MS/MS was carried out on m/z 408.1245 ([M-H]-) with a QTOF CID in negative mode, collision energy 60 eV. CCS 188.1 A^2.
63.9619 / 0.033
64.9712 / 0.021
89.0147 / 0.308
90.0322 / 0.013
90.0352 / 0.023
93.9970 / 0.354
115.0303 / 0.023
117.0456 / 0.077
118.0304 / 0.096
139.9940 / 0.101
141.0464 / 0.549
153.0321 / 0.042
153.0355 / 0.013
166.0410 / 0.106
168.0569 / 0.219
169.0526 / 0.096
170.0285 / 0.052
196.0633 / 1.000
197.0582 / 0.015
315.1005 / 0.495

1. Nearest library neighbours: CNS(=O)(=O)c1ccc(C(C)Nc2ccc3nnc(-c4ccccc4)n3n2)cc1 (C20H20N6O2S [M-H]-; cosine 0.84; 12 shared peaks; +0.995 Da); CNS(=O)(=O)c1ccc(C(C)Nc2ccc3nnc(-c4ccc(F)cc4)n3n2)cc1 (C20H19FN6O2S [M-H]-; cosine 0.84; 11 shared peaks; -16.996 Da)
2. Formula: C19H19N7O2S
3. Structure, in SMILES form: CNS(=O)(=O)c1ccc(C(C)Nc2ccc3nnc(-c4ccccn4)n3n2)cc1
